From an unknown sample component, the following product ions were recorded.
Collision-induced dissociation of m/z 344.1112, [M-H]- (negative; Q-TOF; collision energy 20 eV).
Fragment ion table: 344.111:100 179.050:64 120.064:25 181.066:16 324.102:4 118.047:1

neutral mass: 345.1176
precursor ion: C19H16F2NO3-
fragments: 324.102 C19H15FNO3-, 181.066 C13H9O-, 179.050 C13H7O-, 120.064 C5H8F2N-
neutral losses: FH (hydrogen fluoride) to 324.102
formula: C19H17F2NO3
rdbe: 11
groups: carboxylic acid, amide, benzene ring, piperidine
smiles: O=C(O)c1ccccc1-c1ccccc1C(=O)N1CCCC(F)(F)C1
